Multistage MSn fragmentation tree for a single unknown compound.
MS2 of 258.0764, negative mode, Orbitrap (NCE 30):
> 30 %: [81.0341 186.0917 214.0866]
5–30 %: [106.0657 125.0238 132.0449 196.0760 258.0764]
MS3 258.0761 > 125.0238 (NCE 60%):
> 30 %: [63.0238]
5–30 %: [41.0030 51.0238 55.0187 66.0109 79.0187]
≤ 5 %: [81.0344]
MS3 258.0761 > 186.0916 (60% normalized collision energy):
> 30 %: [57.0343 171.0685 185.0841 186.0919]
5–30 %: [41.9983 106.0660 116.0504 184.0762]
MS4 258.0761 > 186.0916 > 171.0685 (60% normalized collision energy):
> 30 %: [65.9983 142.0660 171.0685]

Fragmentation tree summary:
C14H12NO4- -(C2O3)-> C12H12NO- -(CH3)-> C11H9NO-
Adduct	[M-H]-
Formula	C14H13NO4
Smiles	Cc1cccc(C(=O)O)c1NC(=O)c1ccoc1C
Name	3-methyl-2-(2-methylfuran-3-amido)benzoic acid
